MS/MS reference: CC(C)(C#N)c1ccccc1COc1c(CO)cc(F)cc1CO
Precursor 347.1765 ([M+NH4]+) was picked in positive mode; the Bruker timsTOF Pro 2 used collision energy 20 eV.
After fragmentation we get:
strong (>30%): 312.1401
medium (5-30%): 137.0402 158.0941 155.0511
weak (<5%): 194.0371
